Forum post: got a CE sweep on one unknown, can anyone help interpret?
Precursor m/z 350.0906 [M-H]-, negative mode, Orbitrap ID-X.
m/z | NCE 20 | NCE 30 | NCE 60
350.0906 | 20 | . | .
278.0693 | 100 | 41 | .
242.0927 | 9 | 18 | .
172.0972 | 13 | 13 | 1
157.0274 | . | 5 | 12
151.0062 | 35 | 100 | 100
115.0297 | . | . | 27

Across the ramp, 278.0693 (C13H13ClN3O2-) is the base peak at the low end and 151.0062 (C7H4ClN2-) at the high end.
Q: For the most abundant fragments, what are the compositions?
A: 278.0693 C13H13ClN3O2-, 242.0927 C13H12N3O2-, 172.0972 C8H14NO3-, 151.0062 C7H4ClN2-, 115.0297 C7H3N2-
Q: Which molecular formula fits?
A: C16H18ClN3O4
Q: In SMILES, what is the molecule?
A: O=C(O)CCN(CC1CCCO1)C(=O)c1cnn2cccc(Cl)c12
